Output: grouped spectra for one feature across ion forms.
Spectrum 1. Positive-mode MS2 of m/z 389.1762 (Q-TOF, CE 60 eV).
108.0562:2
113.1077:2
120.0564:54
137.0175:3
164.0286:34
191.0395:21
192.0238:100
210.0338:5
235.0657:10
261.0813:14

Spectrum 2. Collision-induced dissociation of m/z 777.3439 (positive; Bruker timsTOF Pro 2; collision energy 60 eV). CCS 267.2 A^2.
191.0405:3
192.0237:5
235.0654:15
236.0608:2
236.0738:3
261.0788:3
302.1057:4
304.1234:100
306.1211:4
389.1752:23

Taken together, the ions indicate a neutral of 388.1689 from 389.1762 as [M+H]+, 388.1683 from 777.3439 as [2M+H]+.
{"formula": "C18H24N6O2S", "fragments": "from the [2M+H]+ precursor, 389.1752 C18H25N6O2S+; 304.1234 C14H18N5OS+; 235.0654 C10H11N4OS+; 192.0237 C8H6N3OS+", "smiles": "CC(C(=O)NC1CC1)N1CCN(C(=O)c2csc(-c3cnn(C)c3)n2)CC1"}
